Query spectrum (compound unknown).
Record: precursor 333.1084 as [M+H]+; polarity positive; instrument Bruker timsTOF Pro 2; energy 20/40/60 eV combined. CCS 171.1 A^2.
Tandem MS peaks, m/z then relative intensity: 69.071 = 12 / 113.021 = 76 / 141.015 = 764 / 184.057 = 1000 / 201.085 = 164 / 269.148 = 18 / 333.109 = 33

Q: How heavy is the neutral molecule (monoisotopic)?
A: 332.1006
Q: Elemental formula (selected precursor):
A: C14H19F2N2O3S+
Q: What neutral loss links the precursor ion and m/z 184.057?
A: C5H11NO2S
Q: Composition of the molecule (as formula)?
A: C14H18F2N2O3S
Q: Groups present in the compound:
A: amide, sulfonamide, benzene ring, aryl fluoride
Q: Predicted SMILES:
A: CC1CC(S(=O)(=O)NCCNC(=O)c2c(F)cccc2F)C1
